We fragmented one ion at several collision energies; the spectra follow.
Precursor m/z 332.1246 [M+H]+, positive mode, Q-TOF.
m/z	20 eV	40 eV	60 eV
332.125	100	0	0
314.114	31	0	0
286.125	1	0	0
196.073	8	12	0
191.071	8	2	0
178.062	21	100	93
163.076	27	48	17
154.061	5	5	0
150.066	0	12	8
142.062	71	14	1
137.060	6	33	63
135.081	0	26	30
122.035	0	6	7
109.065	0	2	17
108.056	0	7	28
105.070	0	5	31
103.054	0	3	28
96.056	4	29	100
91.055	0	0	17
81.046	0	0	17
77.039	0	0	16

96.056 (C4H6N3+) becomes the base peak at high energy, while 332.125 (C16H18N3O5+) holds that role at low energy.
FORMULA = C16H17N3O5
SMILES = COc1ccc2c(c1)OCC(C(=O)Nc1ccn(CC(=O)O)n1)C2
NAME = 2-[3-(7-methoxy-3,4-dihydro-2H-1-benzopyran-3-amido)-1H-pyrazol-1-yl]acetic acid
